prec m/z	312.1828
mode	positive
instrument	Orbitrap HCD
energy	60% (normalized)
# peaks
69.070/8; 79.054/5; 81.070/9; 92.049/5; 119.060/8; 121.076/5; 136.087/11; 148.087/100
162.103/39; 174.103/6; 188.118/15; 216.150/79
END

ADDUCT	[M+H]+
FORMULA	C17H21N5O
GROUPS	aniline nitrogen, piperidine, pyrimidine
SMILES	C1CC(Cn2cnccc2=O)CCN1c1ncnc2c1CCC2
NAME	3-[(1-{5H,6H,7H-cyclopenta[d]pyrimidin-4-yl}piperidin-4-yl)methyl]-3,4-dihydropyrimidin-4-one
